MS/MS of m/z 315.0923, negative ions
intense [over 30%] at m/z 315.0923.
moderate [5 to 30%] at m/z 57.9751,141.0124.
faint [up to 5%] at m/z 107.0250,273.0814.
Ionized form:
[M-H]-
Monoisotopic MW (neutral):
316.0994
What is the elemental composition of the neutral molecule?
C15H16N4O2S
Assign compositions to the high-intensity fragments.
141.0124 C5H5N2OS-
What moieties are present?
amide, aniline nitrogen, benzene ring, thiazole
Structure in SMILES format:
CC(=O)Nc1nc(C(=O)Nc2ccc3c(c2)N(C)CC3)cs1
MS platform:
Orbitrap ID-X
Energy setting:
20% (normalized)
